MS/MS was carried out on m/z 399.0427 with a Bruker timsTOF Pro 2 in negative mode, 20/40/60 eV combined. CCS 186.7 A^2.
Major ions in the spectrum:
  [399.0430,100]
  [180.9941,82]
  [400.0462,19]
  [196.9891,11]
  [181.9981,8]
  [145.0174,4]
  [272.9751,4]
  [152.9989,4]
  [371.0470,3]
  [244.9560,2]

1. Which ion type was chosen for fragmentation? [M-H]-
2. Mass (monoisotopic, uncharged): 400.0496
3. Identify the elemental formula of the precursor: C16H16ClN2O6S-
4. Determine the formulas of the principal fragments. 371.0470 C15H16ClN2O5S-, 272.9751 C9H6ClN2O4S-
5. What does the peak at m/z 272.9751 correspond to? C9H6ClN2O4S-
6. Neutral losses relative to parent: CO (carbon monoxide) to 371.0470
7. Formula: C16H17ClN2O6S
8. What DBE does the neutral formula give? 9
9. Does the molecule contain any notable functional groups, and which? lactam, methoxy, sulfonamide, benzene ring, furan, aryl chloride
10. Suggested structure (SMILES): COCCN(Cc1ccco1)S(=O)(=O)c1cc2c(cc1Cl)NC(=O)CO2
11. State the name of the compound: 6-chloro-N-[(furan-2-yl)methyl]-N-(2-methoxyethyl)-3-oxo-3,4-dihydro-2H-1,4-benzoxazine-7-sulfonamide
